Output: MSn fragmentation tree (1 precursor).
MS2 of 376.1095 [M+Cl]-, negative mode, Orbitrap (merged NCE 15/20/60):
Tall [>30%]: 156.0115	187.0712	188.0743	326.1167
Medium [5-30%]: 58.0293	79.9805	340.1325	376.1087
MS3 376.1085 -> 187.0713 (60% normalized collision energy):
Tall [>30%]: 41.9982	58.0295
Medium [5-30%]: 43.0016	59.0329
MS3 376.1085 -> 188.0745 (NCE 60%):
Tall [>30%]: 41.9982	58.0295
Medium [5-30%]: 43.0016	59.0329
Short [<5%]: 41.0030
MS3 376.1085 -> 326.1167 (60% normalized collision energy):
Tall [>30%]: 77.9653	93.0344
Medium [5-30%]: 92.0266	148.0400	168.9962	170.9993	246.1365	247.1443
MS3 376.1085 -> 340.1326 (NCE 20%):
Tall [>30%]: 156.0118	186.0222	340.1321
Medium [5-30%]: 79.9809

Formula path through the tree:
C15H23ClN3O4S- -(CH3Cl)-> C14H20N3O4S-
C15H23ClN3O4S- -(ClH)-> C15H22N3O4S-
Suggest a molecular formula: C15H23N3O4S
State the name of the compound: Levosulpiride
SMILES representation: CCN1CCCC1CNC(=O)c1cc(S(N)(=O)=O)ccc1OC
